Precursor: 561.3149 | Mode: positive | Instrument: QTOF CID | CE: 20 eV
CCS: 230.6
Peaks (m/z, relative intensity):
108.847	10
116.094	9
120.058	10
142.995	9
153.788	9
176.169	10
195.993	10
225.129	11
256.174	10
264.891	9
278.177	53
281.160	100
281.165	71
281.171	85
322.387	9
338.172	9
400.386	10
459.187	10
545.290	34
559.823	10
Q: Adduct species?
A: [2M+H]+
Q: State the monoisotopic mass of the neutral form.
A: 280.1535
Q: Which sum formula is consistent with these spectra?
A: C13H20N4O3
Q: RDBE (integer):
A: 6
Q: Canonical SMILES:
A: CC(C)(C)n1cnc(C(=O)NC2(CC(=O)O)CCC2)n1
